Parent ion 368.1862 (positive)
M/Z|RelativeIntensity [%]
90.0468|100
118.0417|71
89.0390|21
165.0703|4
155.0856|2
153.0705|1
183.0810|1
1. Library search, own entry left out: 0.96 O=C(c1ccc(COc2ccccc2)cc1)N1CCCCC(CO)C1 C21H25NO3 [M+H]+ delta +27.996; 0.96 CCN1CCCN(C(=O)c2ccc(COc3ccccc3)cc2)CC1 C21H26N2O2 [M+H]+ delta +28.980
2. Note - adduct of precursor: [M+H]+
3. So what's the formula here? C22H25NO4
4. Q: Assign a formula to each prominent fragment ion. 165.0703 C13H9+; 118.0417 C8H6O+; 90.0468 C7H6+; 89.0390 C7H5+
5. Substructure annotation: ester, amide, methoxy, benzene ring
6. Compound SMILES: c1ccc(OCc2ccc(C(=O)NC3(C(=O)OC)CCCCC3)cc2)cc1
7. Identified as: methyl 1-[4-(phenoxymethyl)benzamido]cyclohexane-1-carboxylate
8. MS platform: Bruker timsTOF Pro 2
9. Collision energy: 60 eV
10. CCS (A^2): 196.5
